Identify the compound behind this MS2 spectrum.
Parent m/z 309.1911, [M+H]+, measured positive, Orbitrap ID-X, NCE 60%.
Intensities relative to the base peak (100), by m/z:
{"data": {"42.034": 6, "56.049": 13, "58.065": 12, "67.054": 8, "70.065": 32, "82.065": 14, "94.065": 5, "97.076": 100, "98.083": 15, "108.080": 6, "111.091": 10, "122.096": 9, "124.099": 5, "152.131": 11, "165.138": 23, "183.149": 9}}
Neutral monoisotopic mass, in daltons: 308.1848. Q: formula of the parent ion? C15H25N4O3+. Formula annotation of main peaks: 165.138 C10H17N2+, 98.083 C5H10N2+, 97.076 C5H9N2+, 82.065 C5H8N+, 70.065 C4H8N+. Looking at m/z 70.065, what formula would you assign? C4H8N+. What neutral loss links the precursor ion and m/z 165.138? C5H8N2O3. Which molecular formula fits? C15H24N4O3. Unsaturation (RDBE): 6. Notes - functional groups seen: amide, alcohol, tertiary amine, piperazine. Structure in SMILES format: Cc1cc(NC(=O)CN2CCN(CC(O)C3CC3)CC2)no1.
